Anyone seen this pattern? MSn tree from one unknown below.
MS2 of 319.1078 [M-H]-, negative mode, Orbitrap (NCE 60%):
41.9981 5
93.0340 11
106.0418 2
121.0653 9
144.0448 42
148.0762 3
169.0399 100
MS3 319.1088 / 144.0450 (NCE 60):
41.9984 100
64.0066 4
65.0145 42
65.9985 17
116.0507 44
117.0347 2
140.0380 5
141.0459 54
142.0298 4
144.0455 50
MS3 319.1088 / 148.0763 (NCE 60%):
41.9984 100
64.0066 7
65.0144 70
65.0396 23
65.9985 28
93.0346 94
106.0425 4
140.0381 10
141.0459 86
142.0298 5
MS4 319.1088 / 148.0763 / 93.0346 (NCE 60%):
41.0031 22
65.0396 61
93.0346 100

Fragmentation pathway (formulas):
C19H15N2O3-, minus C10H9NO2 gives C9H6NO-
C19H15N2O3-, minus C10H5NO2 gives C9H10NO-, minus C3H5N gives C6H5O-
Formula: C19H16N2O3
Smiles: CC1Oc2ccccc2C1NC(=O)c1c[nH]c(=O)c2ccccc12
